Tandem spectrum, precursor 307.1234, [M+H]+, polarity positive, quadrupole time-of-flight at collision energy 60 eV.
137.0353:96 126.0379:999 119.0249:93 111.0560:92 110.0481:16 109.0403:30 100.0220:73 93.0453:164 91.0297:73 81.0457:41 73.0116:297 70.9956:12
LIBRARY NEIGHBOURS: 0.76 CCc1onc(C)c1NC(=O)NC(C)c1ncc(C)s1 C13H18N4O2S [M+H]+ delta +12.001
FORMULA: C14H18N4O2S
GROUPS: urea; pyridine; thiazole
SMILES: CCOc1ncccc1NC(=O)NC(C)c1nc(C)cs1
